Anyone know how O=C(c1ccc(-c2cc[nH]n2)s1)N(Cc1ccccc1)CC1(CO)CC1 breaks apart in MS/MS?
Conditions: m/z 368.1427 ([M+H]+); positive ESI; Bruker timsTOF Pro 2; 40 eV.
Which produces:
Strong (over 30%): 177.012 [C8H5N2OS+], 91.055 [C7H7+] | Medium (5 to 30%): 121.011 | Weak (up to 5%): 163.033, 149.017 [C7H5N2S+]
Collision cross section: 190.0
